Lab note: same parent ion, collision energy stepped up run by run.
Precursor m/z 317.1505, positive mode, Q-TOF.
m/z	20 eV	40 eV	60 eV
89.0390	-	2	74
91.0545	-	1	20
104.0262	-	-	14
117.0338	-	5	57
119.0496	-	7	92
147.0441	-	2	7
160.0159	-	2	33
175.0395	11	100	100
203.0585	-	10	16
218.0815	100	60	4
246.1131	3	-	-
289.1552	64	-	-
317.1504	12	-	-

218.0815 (C12H12NO3+) is most intense at low collision energy but is overtaken by 175.0395 (C10H7O3+) at high collision energy.
1. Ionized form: [M+H]+
2. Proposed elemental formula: C17H20N2O4
3. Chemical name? 4-(7-methoxy-1-benzofuran-2-carbonyl)-3-propylpiperazin-2-one
4. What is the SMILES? CCCC1C(=O)NCCN1C(=O)c1cc2cccc(OC)c2o1
